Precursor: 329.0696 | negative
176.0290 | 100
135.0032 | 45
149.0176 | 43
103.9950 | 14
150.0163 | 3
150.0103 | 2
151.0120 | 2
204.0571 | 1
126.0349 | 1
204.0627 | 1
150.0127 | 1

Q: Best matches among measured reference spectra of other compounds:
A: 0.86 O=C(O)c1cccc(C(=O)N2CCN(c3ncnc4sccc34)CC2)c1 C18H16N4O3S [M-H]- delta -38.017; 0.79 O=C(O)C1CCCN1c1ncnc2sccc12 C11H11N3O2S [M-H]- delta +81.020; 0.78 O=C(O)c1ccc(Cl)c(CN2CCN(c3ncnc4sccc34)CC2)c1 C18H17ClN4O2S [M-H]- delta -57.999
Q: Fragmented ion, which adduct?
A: [M-H]-
Q: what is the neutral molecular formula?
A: C13H13F3N4OS
Q: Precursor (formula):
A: C13H12F3N4OS-
Q: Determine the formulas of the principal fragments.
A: 176.0290 C8H6N3S-, 149.0176 C7H5N2S-, 103.9950 C3F2NO-
Q: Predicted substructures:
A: amide, pyrrolidine, thiophene, pyrimidine, trifluoromethyl
Q: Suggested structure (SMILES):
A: c1csc2c(N3CCCC3C(=O)NCC(F)(F)F)ncnc12
Q: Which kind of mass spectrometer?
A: Bruker timsTOF Pro 2
Q: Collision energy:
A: 40 eV
Q: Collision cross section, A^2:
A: 166.3
